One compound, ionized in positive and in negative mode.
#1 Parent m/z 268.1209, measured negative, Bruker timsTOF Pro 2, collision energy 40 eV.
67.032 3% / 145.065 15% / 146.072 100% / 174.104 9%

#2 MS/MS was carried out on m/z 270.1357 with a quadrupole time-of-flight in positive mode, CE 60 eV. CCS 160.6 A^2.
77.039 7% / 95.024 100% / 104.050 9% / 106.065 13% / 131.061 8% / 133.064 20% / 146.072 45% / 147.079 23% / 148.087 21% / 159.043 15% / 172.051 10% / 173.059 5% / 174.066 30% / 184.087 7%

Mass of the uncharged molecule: 269.1282 from 268.1209 as [M-H]-, 269.1284 from 270.1357 as [M+H]+.
Question: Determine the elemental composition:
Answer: C14H15N5O
Question: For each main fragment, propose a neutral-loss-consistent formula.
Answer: from the [M-H]- precursor, 174.104 C10H12N3-; 146.072 C8H8N3-
Question: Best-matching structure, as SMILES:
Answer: CCn1c(NC(=O)c2cc[nH]n2)nc2cc(C)ccc21
